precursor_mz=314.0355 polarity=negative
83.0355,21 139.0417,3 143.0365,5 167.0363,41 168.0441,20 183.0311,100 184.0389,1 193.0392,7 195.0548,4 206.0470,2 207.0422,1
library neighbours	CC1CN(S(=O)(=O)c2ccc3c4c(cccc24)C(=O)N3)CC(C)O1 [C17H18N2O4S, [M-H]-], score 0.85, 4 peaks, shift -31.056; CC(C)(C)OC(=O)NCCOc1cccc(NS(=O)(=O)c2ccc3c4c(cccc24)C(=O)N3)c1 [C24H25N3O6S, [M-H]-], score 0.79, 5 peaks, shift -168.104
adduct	[M-H]-
candidate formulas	C11H3F2N9O (-0.3 ppm), C13H9N5O3S (+0.5 ppm), C10H10FN5O4S (-3.1 ppm), C10H7F2N5O5 (+4.0 ppm); 36 CHNOPSFCl formulas within 5 ppm
formula	C13H9N5O3S
smiles	O=C1Nc2ccc(S(=O)(=O)Nc3ncn[nH]3)c3cccc1c23
instrument	Orbitrap ID-X
collision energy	NCE 60
